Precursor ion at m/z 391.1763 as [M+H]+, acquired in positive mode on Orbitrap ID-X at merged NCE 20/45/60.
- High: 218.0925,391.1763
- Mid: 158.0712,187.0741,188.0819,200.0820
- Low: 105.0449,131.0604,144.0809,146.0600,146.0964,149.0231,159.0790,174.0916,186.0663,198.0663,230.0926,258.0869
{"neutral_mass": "390.1692", "formula": "C22H22N4O3", "precursor_ion": "C22H23N4O3+", "groups": "amide; methoxy; benzene ring; pyridine; pyrimidine", "smiles": "COCc1cc(=O)n(CC(=O)Nc2ccc3c(c2)CCC3)c(-c2ccncc2)n1"}
